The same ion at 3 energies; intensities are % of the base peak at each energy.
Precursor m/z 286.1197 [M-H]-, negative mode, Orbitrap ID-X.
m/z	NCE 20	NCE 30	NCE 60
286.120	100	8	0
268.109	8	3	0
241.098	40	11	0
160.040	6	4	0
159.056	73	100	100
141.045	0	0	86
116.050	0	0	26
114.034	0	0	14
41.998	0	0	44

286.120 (C15H16N3O3-) dominates at low energy and 159.056 (C9H7N2O-) at high energy.
Fragments	241.098 C14H13N2O2-; 159.056 C9H7N2O-; 141.045 C9H5N2-; 116.050 C8H6N-; 114.034 C8H4N-; 41.998 CNO-
Formula	C15H17N3O3
Smiles	c12[nH]ccc1cccc2C(=O)N1CCC(O)(C(N)=O)CC1
